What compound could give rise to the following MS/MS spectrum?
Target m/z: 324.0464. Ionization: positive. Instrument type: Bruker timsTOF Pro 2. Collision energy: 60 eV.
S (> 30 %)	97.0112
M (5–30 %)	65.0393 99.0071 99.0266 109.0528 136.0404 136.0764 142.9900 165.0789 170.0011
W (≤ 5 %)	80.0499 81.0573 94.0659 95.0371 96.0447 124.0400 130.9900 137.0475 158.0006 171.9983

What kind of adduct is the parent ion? [M+H]+
Formula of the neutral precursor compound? C15H14ClNO3S
Anyone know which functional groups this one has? amide; benzene ring; thiophene; aryl chloride
Any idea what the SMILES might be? O=C(Cc1cccs1)Nc1cc2c(cc1Cl)OCCCO2
What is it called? N-(8-chloro-3,4-dihydro-2H-1,5-benzodioxepin-7-yl)-2-(thiophen-2-yl)acetamide
